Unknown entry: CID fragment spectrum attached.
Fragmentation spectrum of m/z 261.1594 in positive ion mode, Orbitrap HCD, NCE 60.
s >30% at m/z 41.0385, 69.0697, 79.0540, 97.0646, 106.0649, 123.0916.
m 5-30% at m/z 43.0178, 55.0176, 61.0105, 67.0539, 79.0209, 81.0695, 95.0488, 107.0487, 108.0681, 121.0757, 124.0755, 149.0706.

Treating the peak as [M+H]+ leaves a neutral of 261.1594 - 1.0073 = 260.1521 Da.
The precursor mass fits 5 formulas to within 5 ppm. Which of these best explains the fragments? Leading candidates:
C15H20N2O2 -1.4 ppm, 96%
C10H21ClN6 +1.9 ppm, 54%
C10H20F4N2O +3.6 ppm, 0%
C8H20N8S -4.0 ppm, 70%
C8H17FN8O +4.6 ppm, 95%
Most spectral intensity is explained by C15H20N2O2; it sits at -1.4 ppm with RDBE 7.
Formulas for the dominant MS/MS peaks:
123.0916 C7H11N2+, loss of C8H10O2
106.0649 C7H8N+, loss of C8H13NO2
97.0646 C6H9O+, loss of C9H12N2O
79.0540 C6H7+, loss of C9H14N2O2
69.0697 C5H9+, loss of C10H12N2O2
Which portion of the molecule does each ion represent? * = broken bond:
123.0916 *Nc1cccc(N*)c1C
97.0646 *C(=O)C1CC1(C)C
69.0697 *C1CC1(C)C
Result: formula C15H20N2O2, SMILES c1cc(NC(C)=O)c(C)c(NC(=O)C2CC2(C)C)c1
